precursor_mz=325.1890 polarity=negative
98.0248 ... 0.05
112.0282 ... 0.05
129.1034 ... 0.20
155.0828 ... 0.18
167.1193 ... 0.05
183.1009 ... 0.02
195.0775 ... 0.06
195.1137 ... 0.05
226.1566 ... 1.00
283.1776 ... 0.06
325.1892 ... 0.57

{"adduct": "[M-H]-", "neutral_mass": "326.1954", "candidate_formulas": "C12H27FN4O5 (-0.8 ppm), C15H26N4O4 (+2.7 ppm), C15H26F4N2O (-5.7 ppm); 23 CHNOPSFCl formulas within 10 ppm", "formula": "C15H26N4O4", "smiles": "CNC(=O)C(NC(=O)C1CCCN1C(=O)CNC(C)=O)C(C)C", "instrument": "Bruker timsTOF Pro 2", "collision_energy": "stepped 20/40/60 eV", "ccs": "176.8"}
